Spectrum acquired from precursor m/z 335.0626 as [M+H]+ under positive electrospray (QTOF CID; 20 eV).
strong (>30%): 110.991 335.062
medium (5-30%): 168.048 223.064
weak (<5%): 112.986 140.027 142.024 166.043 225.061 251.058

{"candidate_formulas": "C16H15ClN2O2S (+3.1 ppm), C7H11F4N6O3P (-3.9 ppm), C10H15Cl2F3N4O (-6.5 ppm); 109 CHNOPSFCl formulas within 10 ppm", "formula": "C16H15ClN2O2S", "fragments": "223.064 C11H12ClN2O+; 168.048 C8H10NOS+; 110.991 C5H3OS+", "smiles": "C1CN(c2ccccc2Cl)C(=O)C1N(C)C(=O)c1cccs1"}
